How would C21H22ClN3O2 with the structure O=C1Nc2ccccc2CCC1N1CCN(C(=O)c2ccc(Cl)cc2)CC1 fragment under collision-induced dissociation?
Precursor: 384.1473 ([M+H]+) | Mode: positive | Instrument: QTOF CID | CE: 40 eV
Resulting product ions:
138.995 (100, C7H4ClO+), 132.081 (53, C9H10N+), 106.066 (43, C7H8N+), 111.000 (13, C6H4Cl+), 182.037 (12, C9H9ClNO+), 208.053 (12, C11H11ClNO+), 341.106 (4, C19H18ClN2O2+), 84.068 (3, C4H8N2+), 228.150 (2, C14H18N3+), 160.076 (2, C10H10NO+), 117.058 (2, C8H7N+)
